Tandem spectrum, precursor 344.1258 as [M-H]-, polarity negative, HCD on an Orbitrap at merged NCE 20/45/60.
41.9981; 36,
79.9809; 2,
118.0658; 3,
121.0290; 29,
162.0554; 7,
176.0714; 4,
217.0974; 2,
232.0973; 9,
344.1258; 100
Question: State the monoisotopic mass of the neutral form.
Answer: 345.1325
Question: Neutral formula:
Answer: C17H19N3O5
Question: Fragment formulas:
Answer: 232.0973 C13H14NO3-, 121.0290 C7H5O2-, 41.9981 CNO-
Question: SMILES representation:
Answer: CC1(c2cccc(C(=O)N3CC4COCC(C3)O4)c2)NC(=O)NC1=O
